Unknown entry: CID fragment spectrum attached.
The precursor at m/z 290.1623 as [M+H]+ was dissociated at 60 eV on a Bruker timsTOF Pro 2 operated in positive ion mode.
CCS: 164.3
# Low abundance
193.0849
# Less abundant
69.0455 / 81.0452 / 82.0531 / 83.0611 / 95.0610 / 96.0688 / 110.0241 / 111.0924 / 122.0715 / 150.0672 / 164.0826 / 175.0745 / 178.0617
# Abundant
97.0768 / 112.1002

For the [M+H]+ case the neutral comes to 290.1623 - 1.0073 = 289.1550 Da.
Tolerance 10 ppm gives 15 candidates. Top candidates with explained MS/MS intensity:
C11H20FN5O3 0.0 ppm, 77%
C12H24N3O3P -1.7 ppm, 77%
C14H19N5O2 +4.0 ppm, 91%
C9H20ClN9 +6.9 ppm, 79%
C9H17F2N9 -8.6 ppm, 78%
Fragments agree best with C14H19N5O2, which has 8 rings plus double bonds and a +4.0 ppm error.
Reading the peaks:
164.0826 C8H10N3O+, loss of C6H10N2O
150.0672 C7H8N3O+, loss of C7H12N2O
122.0715 C6H8N3+, loss of C8H12N2O2
112.1002 C6H12N2+, loss of C8H8N3O2
111.0924 C6H11N2+, loss of C8H9N3O2
97.0768 C5H9N2+, loss of C9H11N3O2
95.0610 C5H7N2+, loss of C9H13N3O2
83.0611 C4H7N2+, loss of C10H13N3O2
81.0452 C4H5N2+, loss of C10H15N3O2
Bond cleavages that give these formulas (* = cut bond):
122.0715 *C(c1ncc[nH]1)N(*)CC
112.1002 *C1CN(*)CCN1CC
111.0924 *C1CN(*)CCN1CC
97.0768 *CC(*)c1ncc[nH]1
Assigned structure CCN1CCN(C(=O)c2cc(C)on2)CC1c1ncc[nH]1; molecular formula C14H19N5O2.
